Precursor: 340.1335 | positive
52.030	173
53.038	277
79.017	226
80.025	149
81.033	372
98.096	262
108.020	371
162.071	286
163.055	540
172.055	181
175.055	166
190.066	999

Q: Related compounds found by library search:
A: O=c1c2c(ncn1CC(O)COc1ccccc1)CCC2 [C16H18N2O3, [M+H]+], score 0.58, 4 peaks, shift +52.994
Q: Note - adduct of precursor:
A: [M+H]+
Q: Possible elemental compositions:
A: C18H20F3NS (-1.9 ppm), C20H18FNO3 (-2.5 ppm), C14H23ClFNO5 (+4.0 ppm), C18H17F4NO (+4.7 ppm); 30 CHNOPSFCl formulas within 5 ppm
Q: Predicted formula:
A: C20H18FNO3
Q: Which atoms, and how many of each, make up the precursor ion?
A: C20H19FNO3+
Q: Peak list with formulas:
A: 190.066 C11H9FNO+; 162.071 C10H9FN+; 108.020 C6H4O2+; 81.033 C5H5O+; 53.038 C4H5+
Q: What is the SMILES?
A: O=C(Nc1ccc(F)cc1)c1ccc(COc2ccc(C)c(C)c2)o1
Q: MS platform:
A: Orbitrap ID-X
Q: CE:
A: 60% (normalized)
